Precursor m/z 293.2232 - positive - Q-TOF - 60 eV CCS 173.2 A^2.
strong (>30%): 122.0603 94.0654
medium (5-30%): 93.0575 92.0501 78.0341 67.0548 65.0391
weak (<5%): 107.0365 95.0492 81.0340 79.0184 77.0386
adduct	[M+H]+
formula	C17H28N2O2
smiles	COCCC1(CNCc2ccc(OC)nc2)CCCCC1
